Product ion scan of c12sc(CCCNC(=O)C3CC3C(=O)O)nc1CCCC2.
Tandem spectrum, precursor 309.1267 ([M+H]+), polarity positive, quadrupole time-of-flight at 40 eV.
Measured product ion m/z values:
+ below 5%: 291.116 [C15H19N2O2S+]. ++ 5-30%: 113.024 [C5H5O3+] / 152.054 [C8H10NS+] / 182.081. +++ above 30% of base peak: 180.085 [C10H14NS+].
